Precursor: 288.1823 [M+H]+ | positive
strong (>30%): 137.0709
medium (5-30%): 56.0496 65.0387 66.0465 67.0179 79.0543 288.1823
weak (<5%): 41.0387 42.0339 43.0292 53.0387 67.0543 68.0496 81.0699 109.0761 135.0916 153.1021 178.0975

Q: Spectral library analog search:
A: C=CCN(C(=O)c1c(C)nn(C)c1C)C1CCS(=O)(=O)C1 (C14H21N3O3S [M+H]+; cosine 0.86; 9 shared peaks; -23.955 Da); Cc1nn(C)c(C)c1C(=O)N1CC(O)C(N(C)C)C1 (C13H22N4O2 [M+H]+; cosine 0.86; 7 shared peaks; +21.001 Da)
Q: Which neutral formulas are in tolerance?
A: C15H21N5O (+1.4 ppm), C12H22FN5O2 (-2.5 ppm), C15H29NS2 (+3.1 ppm), C13H26N3O2P (-4.3 ppm), C14H26ClN3O (-4.9 ppm); 6 CHNOPSFCl formulas within 5 ppm
Q: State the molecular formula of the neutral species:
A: C15H21N5O
Q: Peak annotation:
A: 137.0709 C7H9N2O+, 42.0339 C2H4N+
Q: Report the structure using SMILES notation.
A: Cc1nn(C)c(C)c1C(=O)NCc1cccc(N(C)C)n1
Q: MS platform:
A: Orbitrap ID-X, MSn scans merged into one pseudo-MS2
Q: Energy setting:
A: merged NCE 20/30/40/60
